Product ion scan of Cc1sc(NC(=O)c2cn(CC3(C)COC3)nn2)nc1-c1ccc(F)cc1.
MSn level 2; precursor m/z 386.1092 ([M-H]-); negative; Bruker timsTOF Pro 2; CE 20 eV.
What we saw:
180.0285, 22
206.0320, 31
207.0401, 999
231.0405, 150
300.0990, 91
330.1086, 21
358.1041, 110
386.1105, 123
CCS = 204.4
